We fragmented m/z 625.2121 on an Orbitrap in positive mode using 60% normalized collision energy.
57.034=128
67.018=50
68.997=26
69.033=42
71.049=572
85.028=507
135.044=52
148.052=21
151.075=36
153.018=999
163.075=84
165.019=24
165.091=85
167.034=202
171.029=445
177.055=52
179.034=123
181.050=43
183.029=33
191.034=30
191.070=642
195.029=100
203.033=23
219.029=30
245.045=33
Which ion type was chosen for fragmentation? [M+H]+
Formula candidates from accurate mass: C22H37Cl2F3N6O7 (-0.7 ppm), C29H36O15 (-1.0 ppm), C19H41F4N4O8PS2 (+1.4 ppm), C21H28F4N10O8 (+3.3 ppm), C31H38F2O7S2 (+3.4 ppm); 469 CHNOPSFCl formulas within 5 ppm
Elemental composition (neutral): C29H36O15
Formula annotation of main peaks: 191.070 C11H11O3+; 153.018 C7H5O4+; 71.049 C4H7O+
Can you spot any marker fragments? 135.044 = methylenedioxybenzyl or methoxybenzoyl
Predicted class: Phenylpropanoids and polyketides > Flavonoids > Flavonoid glycosides
Substructure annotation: ketone, phenol, alcohol, methoxy, glycoside, benzene ring
Annotated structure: COc1ccc(C=CC(=O)c2c(O)cc(OC3OC(COC4OC(C)C(O)C(O)C4O)C(O)C(O)C3O)cc2OC)cc1O
Proposed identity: Hesperidin methylchalcone
